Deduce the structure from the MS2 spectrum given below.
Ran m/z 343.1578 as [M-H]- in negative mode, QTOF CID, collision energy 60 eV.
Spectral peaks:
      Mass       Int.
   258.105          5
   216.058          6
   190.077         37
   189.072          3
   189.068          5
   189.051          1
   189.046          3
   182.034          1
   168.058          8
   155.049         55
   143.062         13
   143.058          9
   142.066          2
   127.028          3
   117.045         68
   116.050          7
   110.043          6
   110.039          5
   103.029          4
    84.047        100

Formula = C18H21FN4O2
Smiles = c1(C)cnn(-c2ccc(NC(=O)C(CC)N3CCCC3=O)cc2F)c1
